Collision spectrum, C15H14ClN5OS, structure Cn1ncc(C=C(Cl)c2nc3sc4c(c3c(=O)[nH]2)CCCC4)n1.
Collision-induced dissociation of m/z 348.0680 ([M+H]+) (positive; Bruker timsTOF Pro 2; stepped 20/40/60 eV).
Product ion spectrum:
348.068  100, 312.092  22, 285.071  2, 284.061  3, 180.048  7, 170.012  4, 152.017  5, 142.017  3, 133.052  3, 118.066  2, 91.055  3
